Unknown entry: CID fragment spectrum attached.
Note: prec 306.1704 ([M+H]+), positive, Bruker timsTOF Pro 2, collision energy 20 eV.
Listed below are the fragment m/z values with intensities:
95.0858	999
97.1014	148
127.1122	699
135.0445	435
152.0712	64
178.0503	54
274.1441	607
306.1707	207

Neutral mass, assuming [M+H]+: 306.1704 - 1.0073 = 305.1631 Da.
Mass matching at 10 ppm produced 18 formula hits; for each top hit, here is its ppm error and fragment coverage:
C17H23NO4 +1.4 ppm, 100%
C15H25F2NOS +2.1 ppm, 83%
C12H24ClN5O2 +4.2 ppm, 82%
C11H24N5O3P +4.7 ppm, 84%
Formula C17H23NO4 matches the most product ion signal (+1.4 ppm, 7 rings plus double bonds).
So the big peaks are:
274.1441 C16H20NO3+, loss of methanol (CH4O)
178.0503 C9H8NO3+, loss of C8H16O
152.0712 C8H10NO2+, loss of C9H14O2
135.0445 C8H7O2+, loss of C9H17NO2
127.1122 C8H15O+, loss of C9H9NO3
97.1014 C7H13+, loss of C10H11NO4
95.0858 C7H11+, loss of C10H13NO4
Substructure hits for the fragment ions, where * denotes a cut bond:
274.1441 *C(C(=O)NCc1ccc(C(=O)O)cc1)C1CCCCC1
178.0503 *C(=O)NCc1ccc(C(=O)O)cc1
152.0712 *NCc1ccc(C(=O)O)cc1
135.0445 *Cc1ccc(C(=O)O)cc1
Identification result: 4-[(2-cyclohexyl-2-methoxyacetamido)methyl]benzoic acid (C17H23NO4) with SMILES COC(C(=O)NCc1ccc(C(=O)O)cc1)C1CCCCC1.
